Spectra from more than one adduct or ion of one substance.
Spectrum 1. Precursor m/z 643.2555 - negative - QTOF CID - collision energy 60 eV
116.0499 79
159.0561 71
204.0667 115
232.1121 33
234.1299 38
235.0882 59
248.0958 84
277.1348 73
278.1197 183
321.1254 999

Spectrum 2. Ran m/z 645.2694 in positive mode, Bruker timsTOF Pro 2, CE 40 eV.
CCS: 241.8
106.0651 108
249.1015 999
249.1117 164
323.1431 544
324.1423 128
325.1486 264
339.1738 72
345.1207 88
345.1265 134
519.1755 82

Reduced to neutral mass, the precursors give 322.1314 from 643.2555 as [2M-H]-, 322.1311 from 645.2694 as [2M+H]+.
Which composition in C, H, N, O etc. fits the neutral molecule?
C19H18N2O3
Fragmentation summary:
from the [2M+H]+ precursor, 249.1015 C16H13N2O+, 106.0651 C7H8N+
Write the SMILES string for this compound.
CC(Cc1ccc(NC(=O)c2cc3ccccc3[nH]2)cc1)C(=O)O
